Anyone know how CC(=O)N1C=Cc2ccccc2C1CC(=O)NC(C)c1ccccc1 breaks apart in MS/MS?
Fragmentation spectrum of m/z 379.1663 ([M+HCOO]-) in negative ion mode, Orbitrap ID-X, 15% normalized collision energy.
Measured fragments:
44.998 : 1000
162.092 : 104 "C10H12NO-"
291.150 : 56 "C19H19N2O-"
333.160 : 47 "C21H21N2O2-"
